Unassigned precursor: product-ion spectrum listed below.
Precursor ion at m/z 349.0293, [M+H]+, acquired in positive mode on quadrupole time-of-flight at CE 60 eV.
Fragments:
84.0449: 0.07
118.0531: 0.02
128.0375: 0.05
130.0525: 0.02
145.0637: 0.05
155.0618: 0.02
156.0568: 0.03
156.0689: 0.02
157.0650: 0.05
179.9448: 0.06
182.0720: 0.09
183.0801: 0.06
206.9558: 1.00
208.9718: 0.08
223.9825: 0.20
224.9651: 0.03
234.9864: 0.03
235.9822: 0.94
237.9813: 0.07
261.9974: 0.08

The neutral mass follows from [M+H]+ as 349.0293 - 1.0073 = 348.0220 Da.
The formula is C14H13BrN4O2 (-0.5 ppm, RDBE 10).
So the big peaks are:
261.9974 C11H9BrN3+, loss of C3H5NO2
235.9822 C9H7BrN3+, loss of C5H7NO2
223.9825 C8H7BrN3+, loss of C6H7NO2
206.9558 C8H4BrN2+, loss of C6H10N2O2
182.0720 C11H8N3+, loss of C3H6BrNO2
Final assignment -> 1-acetyl-N-(6-bromo-1,8-naphthyridin-2-yl)azetidine-3-carboxamide, C14H13BrN4O2, C(=O)(Nc1ccc2cc(Br)cnc2n1)C1CN(C(C)=O)C1
